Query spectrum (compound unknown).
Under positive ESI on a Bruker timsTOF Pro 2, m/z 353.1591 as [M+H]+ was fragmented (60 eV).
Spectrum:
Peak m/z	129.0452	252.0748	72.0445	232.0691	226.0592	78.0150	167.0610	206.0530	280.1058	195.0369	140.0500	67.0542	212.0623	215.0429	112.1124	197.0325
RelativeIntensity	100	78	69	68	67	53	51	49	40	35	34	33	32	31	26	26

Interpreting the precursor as [M+H]+ gives M = 353.1591 - 1.0073, i.e. 352.1518 Da.
10 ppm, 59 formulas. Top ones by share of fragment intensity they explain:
C12H17FN10O2 -0.5 ppm, 89%
C14H20F4N4O2 -1.2 ppm, 96%
C13H21N8O2P -1.9 ppm, 93%
C17H19F3N4O +2.1 ppm, 100%
C20H18F2N4 +5.3 ppm, 88%
Scoring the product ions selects C17H19F3N4O (mass error +2.1 ppm, RDBE 9).
Working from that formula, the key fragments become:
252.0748 C12H9F3N3+, loss of C5H11NO
226.0592 C10H7F3N3+, loss of C7H13NO
206.0530 C10H6F2N3+, loss of C7H14FNO
129.0452 C8H5N2+, loss of C9H15F3N2O
72.0445 C3H6NO+, loss of C14H14F3N3
On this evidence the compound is N,N-dimethyl-1-[2-(trifluoromethyl)quinazolin-4-yl]piperidine-4-carboxamide (C17H19F3N4O), SMILES CN(C)C(=O)C1CCN(c2nc(C(F)(F)F)nc3ccccc23)CC1.
